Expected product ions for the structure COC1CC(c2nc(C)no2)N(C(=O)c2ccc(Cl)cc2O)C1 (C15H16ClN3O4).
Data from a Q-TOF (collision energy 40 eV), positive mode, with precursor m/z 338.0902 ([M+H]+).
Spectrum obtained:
(68.050, 4%) [C4H6N+]  (99.001, 8%) [C5H4Cl+]  (100.076, 44%) [C5H10NO+]  (126.995, 5%) [C6H4ClO+]  (154.990, 100%) [C7H4ClO2+]
CCS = 245.1
